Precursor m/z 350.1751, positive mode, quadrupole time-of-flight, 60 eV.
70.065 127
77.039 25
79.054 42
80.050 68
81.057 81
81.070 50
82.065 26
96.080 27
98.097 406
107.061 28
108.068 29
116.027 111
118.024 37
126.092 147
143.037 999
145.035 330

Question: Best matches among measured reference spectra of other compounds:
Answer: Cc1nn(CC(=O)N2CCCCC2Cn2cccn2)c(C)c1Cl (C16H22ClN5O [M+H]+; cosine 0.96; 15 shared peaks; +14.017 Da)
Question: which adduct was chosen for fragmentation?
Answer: [M+H]+
Question: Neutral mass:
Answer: 349.1669
Question: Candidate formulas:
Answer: C22H23NO3 (+0.1 ppm), C10H23F4N7S (+1.8 ppm), C17H24ClN5O (+2.5 ppm), C11H23N7O6 (-9.0 ppm); 46 CHNOPSFCl formulas within 10 ppm
Question: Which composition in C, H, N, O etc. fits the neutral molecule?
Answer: C17H24ClN5O
Question: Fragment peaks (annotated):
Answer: 143.037 C6H8ClN2+; 126.092 C7H12NO+; 98.097 C6H12N+
Question: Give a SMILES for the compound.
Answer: C1CCCC(Cn2cc(C)cn2)N1C(=O)Cn1nc(C)c(Cl)c1C
